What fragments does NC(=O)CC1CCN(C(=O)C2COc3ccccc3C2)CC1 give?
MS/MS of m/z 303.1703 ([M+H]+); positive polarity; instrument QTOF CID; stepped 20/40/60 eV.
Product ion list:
**major, >30%** 82.0652 / 105.0702 / 126.0920 / 133.0655 / 143.1187 / 303.1710
**moderate, 5-30%** 77.0386 / 79.0542
Collision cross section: 170.1
